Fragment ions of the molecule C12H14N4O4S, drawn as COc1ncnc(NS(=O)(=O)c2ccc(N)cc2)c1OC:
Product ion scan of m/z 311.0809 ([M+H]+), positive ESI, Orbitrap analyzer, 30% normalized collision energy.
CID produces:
Mz <- c(92.0494, 108.0443, 140.0454, 154.0610, 156.0113, 156.0766, 245.1033, 311.0807)
h <- c(30, 48, 21, 14, 100, 26, 8, 5)
label <- c("C6H6N+", NA, "C5H6N3O2+", "C6H8N3O2+", "C6H6NO2S+", "C6H10N3O2+", NA, "C12H15N4O4S+")
